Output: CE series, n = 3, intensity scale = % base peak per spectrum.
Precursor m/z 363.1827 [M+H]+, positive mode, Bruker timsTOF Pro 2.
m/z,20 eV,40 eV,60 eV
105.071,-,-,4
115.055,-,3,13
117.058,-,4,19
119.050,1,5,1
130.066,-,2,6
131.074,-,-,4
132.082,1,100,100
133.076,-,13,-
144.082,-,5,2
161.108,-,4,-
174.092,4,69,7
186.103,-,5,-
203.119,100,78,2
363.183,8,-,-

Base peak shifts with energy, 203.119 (C12H15N2O+) first, then 132.082 (C9H10N+) at the top of the ramp.
Fragments: 203.119 C12H15N2O+; 174.092 C11H12NO+; 133.076 C8H9N2+; 132.082 C9H10N+; 117.058 C8H7N+; 115.055 C9H7+
Formula: C21H22N4O2
Smiles: CC(=O)Nc1cccc2c1CCN(Cc1noc(-c3ccccc3C)n1)C2
Name: N-(2-{[5-(2-methylphenyl)-1,2,4-oxadiazol-3-yl]methyl}-1,2,3,4-tetrahydroisoquinolin-5-yl)acetamide
